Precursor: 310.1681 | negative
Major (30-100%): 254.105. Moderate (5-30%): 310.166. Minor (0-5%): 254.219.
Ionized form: [M-H]-
What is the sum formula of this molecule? C17H21N5O
Q: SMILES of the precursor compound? Cc1c(C(=O)Nc2nc3ccccc3n2C(C)(C)C)cnn1C
Instrument: Bruker timsTOF Pro 2
Which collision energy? 20 eV
CCS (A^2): 181.8
